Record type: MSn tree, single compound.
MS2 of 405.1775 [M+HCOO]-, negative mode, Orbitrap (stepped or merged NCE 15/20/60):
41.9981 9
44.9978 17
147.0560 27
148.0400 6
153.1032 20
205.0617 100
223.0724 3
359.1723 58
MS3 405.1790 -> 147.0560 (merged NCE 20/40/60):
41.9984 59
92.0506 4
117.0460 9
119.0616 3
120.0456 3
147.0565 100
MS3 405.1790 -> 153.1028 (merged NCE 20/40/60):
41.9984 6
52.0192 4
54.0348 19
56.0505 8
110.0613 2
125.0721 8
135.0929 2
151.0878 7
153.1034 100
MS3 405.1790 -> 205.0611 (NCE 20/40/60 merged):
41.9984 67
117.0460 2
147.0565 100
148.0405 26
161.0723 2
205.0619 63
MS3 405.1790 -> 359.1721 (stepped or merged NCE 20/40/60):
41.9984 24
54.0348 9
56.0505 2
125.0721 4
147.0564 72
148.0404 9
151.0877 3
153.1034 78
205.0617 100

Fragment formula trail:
C19H25N4O6- -(C11H18N2O5)-> C8H7N2O-
C19H25N4O6- -(C11H12N2O5)-> C8H13N2O-
C19H25N4O6- -(C9H16N2O3)-> C10H9N2O3-
C19H25N4O6- -(CH2O2)-> C18H23N4O4-
Q: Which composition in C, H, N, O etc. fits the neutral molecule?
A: C18H24N4O4
Q: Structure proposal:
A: c1cc(CNC(=O)N2CCCC2C(=O)NC2CC2)cc(OCC(N)=O)c1
